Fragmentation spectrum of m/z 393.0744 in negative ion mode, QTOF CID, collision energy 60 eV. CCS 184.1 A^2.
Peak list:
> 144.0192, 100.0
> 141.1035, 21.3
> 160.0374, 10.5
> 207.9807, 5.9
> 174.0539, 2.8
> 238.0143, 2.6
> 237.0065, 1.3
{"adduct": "[M-H]-", "neutral_mass": "394.0810", "fragments": "207.9807 C7H3F3O2S-, 144.0192 C7H3F3-, 141.1035 C7H13N2O-", "formula": "C15H17F3N2O5S", "rdbe": "7", "groups": "carboxylic acid, amide, sulfonamide, benzene ring, trifluoromethyl", "smiles": "CN(C1(C(N)=O)CCCC1)S(=O)(=O)c1ccc(C(=O)O)c(C(F)(F)F)c1"}
